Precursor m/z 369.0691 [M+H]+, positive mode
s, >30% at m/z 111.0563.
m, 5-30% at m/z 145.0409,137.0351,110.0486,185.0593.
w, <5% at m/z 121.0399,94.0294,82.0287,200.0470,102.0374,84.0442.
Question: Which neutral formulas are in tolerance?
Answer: C14H16N4O4S2 (+1.4 ppm), C13H12F4N2O6 (-3.6 ppm), C13H20O8S2 (+5.1 ppm), C17H10ClFN6O (+8.0 ppm); 174 CHNOPSFCl formulas within 10 ppm
Question: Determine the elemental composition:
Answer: C14H16N4O4S2
Question: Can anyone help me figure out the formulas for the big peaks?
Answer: 137.0351 C6H5N2O2+, 121.0399 C6H5N2O+, 111.0563 C5H7N2O+, 110.0486 C5H6N2O+
Question: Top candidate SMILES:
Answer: c1(NC(=O)c2cc(S(=O)(=O)N3CCSCC3)c[nH]2)cnccc1O
Question: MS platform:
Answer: Bruker timsTOF Pro 2
Question: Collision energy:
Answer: 60 eV
Question: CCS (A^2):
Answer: 196.0
